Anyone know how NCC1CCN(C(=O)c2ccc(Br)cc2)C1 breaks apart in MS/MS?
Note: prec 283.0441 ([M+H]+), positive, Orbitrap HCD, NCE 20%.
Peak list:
above 30% of base peak: m/z 182.9441 [C7H4BrO+] 283.0442 [C12H16BrN2O+]
5-30%: m/z 84.0807 [C5H10N+] 195.9757 [C8H7BrN+] 266.0176 [C12H13BrNO+]
below 5%: m/z 82.0651 [C5H8N+] 102.0913 254.0175 [C11H13BrNO+] 265.0337 [C12H14BrN2+]
